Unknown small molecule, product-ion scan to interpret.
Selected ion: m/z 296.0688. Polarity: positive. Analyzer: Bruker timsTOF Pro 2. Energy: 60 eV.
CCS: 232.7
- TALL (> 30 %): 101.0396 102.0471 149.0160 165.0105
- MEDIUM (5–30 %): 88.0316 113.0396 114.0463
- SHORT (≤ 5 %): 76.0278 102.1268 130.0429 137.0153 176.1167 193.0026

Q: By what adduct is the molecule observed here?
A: [M+H]+
Q: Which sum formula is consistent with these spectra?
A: C14H14ClNO4
Q: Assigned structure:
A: CC(C(=O)O)N(C)C(=O)C1=Cc2cc(Cl)ccc2OC1
